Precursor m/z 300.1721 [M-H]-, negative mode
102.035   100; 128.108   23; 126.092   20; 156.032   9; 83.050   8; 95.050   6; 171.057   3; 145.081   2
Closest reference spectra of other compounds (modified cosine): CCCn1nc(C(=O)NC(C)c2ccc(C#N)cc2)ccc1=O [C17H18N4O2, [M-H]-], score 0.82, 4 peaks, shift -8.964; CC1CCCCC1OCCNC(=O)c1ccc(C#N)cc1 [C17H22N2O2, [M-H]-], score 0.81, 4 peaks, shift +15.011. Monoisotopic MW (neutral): 301.1790. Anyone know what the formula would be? C17H23N3O2. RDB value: 8. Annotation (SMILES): CC(NC(=O)N(C)CC1CCCC1O)c1cccc(C#N)c1. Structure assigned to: 1-[1-(3-cyanophenyl)ethyl]-3-[(2-hydroxycyclopentyl)methyl]-3-methylurea. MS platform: Bruker timsTOF Pro 2. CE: 40 eV. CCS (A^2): 176.9.
